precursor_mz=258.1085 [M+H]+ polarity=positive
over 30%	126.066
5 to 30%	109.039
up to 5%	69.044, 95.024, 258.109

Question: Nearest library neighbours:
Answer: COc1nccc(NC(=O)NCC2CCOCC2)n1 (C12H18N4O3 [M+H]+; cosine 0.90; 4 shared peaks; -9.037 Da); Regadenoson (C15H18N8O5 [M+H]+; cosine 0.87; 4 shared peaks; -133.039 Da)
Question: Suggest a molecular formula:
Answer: C10H15N3O5
Question: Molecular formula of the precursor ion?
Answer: C10H16N3O5+
Question: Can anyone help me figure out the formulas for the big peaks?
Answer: 126.066 C5H8N3O+; 109.039 C5H5N2O+; 95.024 C4H3N2O+
Question: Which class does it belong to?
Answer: Nucleosides, nucleotides, and analogues > Pyrimidine nucleosides
Question: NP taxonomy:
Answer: Carbohydrates > Nucleosides
Question: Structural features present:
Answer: alcohol, pyrimidine
Question: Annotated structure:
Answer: C1(n2ccc(=N)n(C)c2=O)OC(CO)C(O)C1O
Question: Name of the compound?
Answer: 3-Methylcytidine
Question: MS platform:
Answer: Orbitrap ID-X
Question: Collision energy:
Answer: stepped or merged NCE 15/20/60
